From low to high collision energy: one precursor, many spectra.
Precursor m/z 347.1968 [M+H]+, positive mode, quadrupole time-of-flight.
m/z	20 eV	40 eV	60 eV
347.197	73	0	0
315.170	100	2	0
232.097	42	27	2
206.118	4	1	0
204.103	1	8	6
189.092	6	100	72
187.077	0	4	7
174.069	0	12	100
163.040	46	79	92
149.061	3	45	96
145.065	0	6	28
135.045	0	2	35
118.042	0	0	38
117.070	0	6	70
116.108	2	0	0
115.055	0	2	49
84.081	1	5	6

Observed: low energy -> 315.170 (C18H23N2O3+) base peak; high energy -> 174.069 (C11H10O2+) base peak.
FRAGMENTS	315.170 C18H23N2O3+; 232.097 C13H14NO3+; 189.092 C12H13O2+; 174.069 C11H10O2+; 149.061 C9H9O2+; 145.065 C10H9O+; 135.045 C8H7O2+; 118.042 C8H6O+
FORMULA	C19H26N2O4
SMILES	COC1(CNC(=O)N2CCCC2c2cccc3c2OCCO3)CCC1
